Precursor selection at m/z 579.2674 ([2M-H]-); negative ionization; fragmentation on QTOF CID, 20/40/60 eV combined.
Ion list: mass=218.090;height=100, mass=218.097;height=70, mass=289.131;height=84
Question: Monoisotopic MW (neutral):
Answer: 290.1379
Question: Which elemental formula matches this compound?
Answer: C14H18N4O3
Question: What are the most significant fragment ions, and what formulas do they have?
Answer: 289.131 C14H17N4O3-
